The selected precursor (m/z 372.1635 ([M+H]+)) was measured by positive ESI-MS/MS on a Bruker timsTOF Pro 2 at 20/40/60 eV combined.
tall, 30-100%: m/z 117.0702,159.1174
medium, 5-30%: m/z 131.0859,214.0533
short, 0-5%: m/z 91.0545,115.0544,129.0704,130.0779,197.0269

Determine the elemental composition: C21H25NO3S
Best-matching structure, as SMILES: Cc1ccc(C(=O)NC(C)c2ccc3c(c2)CCCC3)cc1S(C)(=O)=O
Compound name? 3-methanesulfonyl-4-methyl-N-[1-(5,6,7,8-tetrahydronaphthalen-2-yl)ethyl]benzamide
